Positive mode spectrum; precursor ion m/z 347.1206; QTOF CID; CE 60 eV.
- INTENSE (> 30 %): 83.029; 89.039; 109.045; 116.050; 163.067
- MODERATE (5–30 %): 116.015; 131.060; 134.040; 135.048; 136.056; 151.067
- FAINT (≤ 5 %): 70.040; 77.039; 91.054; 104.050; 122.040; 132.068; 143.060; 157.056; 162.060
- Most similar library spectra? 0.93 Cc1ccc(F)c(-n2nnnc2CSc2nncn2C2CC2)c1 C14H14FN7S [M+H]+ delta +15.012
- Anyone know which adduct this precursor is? [M+H]+
- Formula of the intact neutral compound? C14H15FN8S
- Marker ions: 109.045 = fluorobenzyl, 77.039 = phenyl
- Which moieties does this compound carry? thioether; benzene ring; aryl fluoride
- Which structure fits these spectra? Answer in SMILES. n1nnn(-c2cc(C)ccc2F)c1CSc1nnc(N)n1C1CC1
